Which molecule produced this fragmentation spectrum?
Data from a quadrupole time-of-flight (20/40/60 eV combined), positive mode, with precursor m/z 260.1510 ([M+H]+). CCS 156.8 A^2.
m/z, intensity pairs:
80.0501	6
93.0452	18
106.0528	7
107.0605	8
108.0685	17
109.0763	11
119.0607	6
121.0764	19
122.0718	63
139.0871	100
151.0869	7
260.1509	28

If [M+H]+ is correct, the neutral compound is 260.1510 - 1.0073 = 259.1437 Da.
Note: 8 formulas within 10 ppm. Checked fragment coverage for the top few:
C13H17N5O +1.6 ppm, 98%
C10H18FN5O2 -2.8 ppm, 95%
C11H22N3O2P -4.8 ppm, 98%
C12H22ClN3O -5.5 ppm, 49%
C8H17F4N5 +6.6 ppm, 9%
Parsimony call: C13H17N5O (+1.6 ppm, RDBE 8) beats C11H22N3O2P, which covers the fragments equally but needs more heteroatom kinds.
Sub-formulas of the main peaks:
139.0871 C7H11N2O+, loss of C6H7N3
122.0718 C6H8N3+, loss of C7H10N2O
121.0764 C7H9N2+, loss of C6H9N3O
108.0685 C6H8N2+, loss of C7H10N3O
93.0452 C5H5N2+, loss of C8H13N3O
Annotated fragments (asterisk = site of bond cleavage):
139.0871 *C1CCOC1c1ncc[nH]1
122.0718 *CNc1nccc(C)n1
93.0452 *c1nccc(C)n1
Pretty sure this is N-{[(2R,3S)-2-(1H-imidazol-2-yl)oxolan-3-yl]methyl}-4-methylpyrimidin-2-amine, C13H17N5O, SMILES Cc1ccnc(NCC2CCOC2c2ncc[nH]2)n1.
